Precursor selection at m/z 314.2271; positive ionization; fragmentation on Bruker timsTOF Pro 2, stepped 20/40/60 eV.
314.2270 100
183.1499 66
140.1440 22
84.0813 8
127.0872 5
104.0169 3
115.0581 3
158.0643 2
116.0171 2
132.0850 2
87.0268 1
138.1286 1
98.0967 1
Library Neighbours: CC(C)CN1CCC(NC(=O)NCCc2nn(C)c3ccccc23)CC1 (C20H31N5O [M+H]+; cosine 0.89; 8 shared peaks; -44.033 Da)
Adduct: [M+H]+
Neutral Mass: 313.2188
Formula: C16H31N3OS
Diagnostic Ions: 84.0813 = tetrahydropyridinium (piperidine type)
Smiles: CCC1CN(C(=O)NC2CCN(CC(C)C)CC2)CCS1
